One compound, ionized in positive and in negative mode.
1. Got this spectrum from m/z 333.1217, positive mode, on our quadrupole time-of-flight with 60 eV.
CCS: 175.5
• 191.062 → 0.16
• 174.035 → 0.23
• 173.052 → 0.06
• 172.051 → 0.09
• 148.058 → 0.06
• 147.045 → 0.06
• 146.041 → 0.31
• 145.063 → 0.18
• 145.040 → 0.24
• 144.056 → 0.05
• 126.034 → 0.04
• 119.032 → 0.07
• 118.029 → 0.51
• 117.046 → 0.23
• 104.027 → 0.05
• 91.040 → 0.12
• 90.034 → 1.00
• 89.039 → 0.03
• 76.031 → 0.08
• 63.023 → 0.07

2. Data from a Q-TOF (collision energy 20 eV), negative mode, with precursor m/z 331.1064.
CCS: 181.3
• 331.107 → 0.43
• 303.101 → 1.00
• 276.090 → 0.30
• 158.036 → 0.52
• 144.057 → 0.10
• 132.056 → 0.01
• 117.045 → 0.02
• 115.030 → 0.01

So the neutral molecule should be 332.1144 from 333.1217 as [M+H]+, 332.1137 from 331.1064 as [M-H]-.
{"formula": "C16H12N8O", "fragments": "from the [M-H]- precursor, 144.057 C8H6N3-", "smiles": "O=C(Nc1cccc(-n2cnnn2)c1)c1ccc(-n2cncn2)cc1"}
